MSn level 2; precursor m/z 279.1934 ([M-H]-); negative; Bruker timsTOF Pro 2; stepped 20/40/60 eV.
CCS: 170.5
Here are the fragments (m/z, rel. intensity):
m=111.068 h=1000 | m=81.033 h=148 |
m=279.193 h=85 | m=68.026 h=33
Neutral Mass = 280.2012
Formula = C13H24N6O
Precursor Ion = C13H23N6O-
Groups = tertiary amine, urea, piperidine
Smiles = CCN1CCCCC1CNC(=O)N(C)Cc1nnc[nH]1
